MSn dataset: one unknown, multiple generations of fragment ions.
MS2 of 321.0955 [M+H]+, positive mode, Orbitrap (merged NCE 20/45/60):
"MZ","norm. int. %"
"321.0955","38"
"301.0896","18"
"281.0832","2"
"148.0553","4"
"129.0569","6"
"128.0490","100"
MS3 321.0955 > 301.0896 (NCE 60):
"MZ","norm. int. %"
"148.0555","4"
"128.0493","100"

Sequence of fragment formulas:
C15H12F3N4O+ -(FH)-> C15H11F2N4O+
FORMULA	C15H11F3N4O
SMILES	Cn1cc(NC(=O)c2ccc3ncccc3c2)c(C(F)(F)F)n1
